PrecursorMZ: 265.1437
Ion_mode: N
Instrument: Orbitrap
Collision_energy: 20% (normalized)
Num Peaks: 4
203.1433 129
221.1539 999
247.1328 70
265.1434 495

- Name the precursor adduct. [M-H]-
- Monoisotopic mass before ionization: 266.1518
- Based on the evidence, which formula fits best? C15H22O4
- Key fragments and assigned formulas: 247.1328 C15H19O3-, 221.1539 C14H21O2-, 203.1433 C14H19O-
- What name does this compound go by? 5,9-dihydroxy-5,7,7-trimethyl-4,5a,6,8,8a,9-hexahydro-1H-azuleno[5,6-c]furan-3-one
- Any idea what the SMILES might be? CC1(C)CC2C(O)C3=C(CC(C)(O)C2C1)C(=O)OC3
